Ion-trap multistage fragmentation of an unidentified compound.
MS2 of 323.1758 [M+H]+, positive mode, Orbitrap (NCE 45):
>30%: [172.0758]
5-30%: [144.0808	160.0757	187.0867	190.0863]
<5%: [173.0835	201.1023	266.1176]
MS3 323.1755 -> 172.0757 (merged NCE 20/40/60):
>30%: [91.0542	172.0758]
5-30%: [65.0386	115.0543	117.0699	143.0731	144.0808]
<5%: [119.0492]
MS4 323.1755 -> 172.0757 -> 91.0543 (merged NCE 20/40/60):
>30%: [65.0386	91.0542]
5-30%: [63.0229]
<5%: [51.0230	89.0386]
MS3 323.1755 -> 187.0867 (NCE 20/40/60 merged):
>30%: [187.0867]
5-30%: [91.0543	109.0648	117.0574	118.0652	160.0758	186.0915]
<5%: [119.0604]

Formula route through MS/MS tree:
C20H23N2O2+ -(C9H13NO)-> C11H10NO+ -(C4H3NO)-> C7H7+
C20H23N2O2+ -(C9H12O)-> C11H11N2O+
Formula: C20H22N2O2
Smiles: Cc1ccc2[nH]c(CNCCCOc3ccccc3)cc(=O)c2c1
